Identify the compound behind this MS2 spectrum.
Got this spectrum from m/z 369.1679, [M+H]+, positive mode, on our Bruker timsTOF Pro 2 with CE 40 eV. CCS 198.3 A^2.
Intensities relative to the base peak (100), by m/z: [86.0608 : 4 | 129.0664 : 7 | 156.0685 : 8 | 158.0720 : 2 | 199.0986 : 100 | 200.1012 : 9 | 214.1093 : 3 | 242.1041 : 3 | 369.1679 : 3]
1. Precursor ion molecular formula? C18H21N6O3+
2. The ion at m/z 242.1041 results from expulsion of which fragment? C6H9NO2
3. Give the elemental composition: C18H20N6O3
4. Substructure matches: amide; alcohol; pyridine; pyrrolidine; pyrazole
5. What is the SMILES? CC(=O)N1CC(O)CC1c1nc(-c2ccc(-n3nc(C)cc3C)nc2)no1
